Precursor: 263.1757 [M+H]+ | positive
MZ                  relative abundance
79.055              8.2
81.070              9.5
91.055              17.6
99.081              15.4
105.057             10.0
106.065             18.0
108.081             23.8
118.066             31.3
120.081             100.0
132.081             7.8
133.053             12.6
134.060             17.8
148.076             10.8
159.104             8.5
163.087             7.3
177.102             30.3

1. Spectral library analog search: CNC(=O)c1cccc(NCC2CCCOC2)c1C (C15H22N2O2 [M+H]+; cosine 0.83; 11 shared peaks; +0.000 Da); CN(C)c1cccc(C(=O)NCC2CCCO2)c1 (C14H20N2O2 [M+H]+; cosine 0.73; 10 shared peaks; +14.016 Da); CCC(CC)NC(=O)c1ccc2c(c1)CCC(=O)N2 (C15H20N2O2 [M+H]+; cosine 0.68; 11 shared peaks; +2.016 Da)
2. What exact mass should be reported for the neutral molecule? 262.1681
3. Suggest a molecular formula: C15H22N2O2
4. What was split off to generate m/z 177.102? C5H10O
5. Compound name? N,2-dimethyl-3-{[2-(oxolan-3-yl)ethyl]amino}benzamide
6. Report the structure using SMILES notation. CNC(=O)c1cccc(NCCC2CCOC2)c1C
7. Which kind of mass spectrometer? Bruker timsTOF Pro 2
8. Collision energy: 40 eV
9. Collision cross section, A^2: 166.0
